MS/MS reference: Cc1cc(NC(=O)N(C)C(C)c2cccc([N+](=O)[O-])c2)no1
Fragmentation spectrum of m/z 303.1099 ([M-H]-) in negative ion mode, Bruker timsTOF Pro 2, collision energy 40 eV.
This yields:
m/z = 82.0305 RelativeIntensity = 999
m/z = 96.0328 RelativeIntensity = 893
m/z = 122.0247 RelativeIntensity = 788
m/z = 97.0399 RelativeIntensity = 689
m/z = 92.0269 RelativeIntensity = 524
m/z = 245.0662 RelativeIntensity = 446
m/z = 175.0509 RelativeIntensity = 419
m/z = 228.0756 RelativeIntensity = 380
Ion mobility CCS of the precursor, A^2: 177.1
